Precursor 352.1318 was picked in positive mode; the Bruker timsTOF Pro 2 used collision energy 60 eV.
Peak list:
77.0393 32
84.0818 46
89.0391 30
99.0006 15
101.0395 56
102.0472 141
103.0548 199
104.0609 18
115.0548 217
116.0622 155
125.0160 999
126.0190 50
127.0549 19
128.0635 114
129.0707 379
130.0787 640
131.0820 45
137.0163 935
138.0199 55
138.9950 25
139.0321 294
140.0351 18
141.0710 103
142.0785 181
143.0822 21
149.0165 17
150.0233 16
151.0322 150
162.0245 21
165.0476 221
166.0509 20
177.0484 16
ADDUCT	[M+H]+
NEUTRAL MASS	351.1237
PRECURSOR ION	C18H23ClNO4+
FORMULA	C18H22ClNO4
GROUPS	carboxylic acid, amide, benzene ring, pyrrolidine, aryl chloride
SMILES	CC1(C(=O)O)CCN(C(=O)C2(c3ccc(Cl)cc3)CCOCC2)C1
